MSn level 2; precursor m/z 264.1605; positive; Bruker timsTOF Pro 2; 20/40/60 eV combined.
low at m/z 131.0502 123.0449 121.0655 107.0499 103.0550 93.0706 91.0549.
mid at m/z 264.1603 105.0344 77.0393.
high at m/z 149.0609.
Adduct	[M+H]+
Neutral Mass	263.1521
Precursor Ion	C15H22NO3+
Fragments	149.0609 C9H9O2+; 105.0344 C7H5O+; 103.0550 C8H7+; 91.0549 C7H7+; 77.0393 C6H5+
Diagnostic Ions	91.0549 = benzyl/tropylium; 77.0393 = phenyl
Formula	C15H21NO3
Rdbe	6
Groups	alcohol, secondary amine, benzene ring
Smiles	OC1CCC(NCc2cccc3c2OCCO3)CC1
